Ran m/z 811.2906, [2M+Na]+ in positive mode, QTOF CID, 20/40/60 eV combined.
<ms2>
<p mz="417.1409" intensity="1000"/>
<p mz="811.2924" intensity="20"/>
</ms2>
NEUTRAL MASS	394.1504
FORMULA	C20H21F3N2O3
